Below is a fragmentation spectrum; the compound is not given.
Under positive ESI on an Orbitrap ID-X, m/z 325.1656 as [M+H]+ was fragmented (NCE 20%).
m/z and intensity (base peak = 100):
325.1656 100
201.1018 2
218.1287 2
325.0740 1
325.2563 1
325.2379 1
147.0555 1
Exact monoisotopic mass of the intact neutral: 324.1586. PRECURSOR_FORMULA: C18H21N4O2+. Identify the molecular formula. C18H20N4O2. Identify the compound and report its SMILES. O=C(Cn1cccc1)NCC1CCCN1c1nc2ccccc2o1.
